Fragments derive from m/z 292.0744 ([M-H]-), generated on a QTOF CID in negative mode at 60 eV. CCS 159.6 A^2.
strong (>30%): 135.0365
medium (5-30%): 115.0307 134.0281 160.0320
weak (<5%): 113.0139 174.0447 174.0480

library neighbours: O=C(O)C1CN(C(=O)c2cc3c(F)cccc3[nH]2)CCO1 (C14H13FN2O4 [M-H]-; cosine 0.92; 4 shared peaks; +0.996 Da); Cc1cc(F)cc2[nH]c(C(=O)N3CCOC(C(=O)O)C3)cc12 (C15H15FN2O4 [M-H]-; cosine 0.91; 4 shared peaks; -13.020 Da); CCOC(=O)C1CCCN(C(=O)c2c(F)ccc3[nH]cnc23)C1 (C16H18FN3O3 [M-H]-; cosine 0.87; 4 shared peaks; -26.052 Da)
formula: C13H12FN3O4
name: 4-(6-fluoro-1H-1,3-benzodiazole-4-carbonyl)morpholine-2-carboxylic acid
smiles: O=C(O)C1CN(C(=O)c2cc(F)cc3[nH]cnc23)CCO1
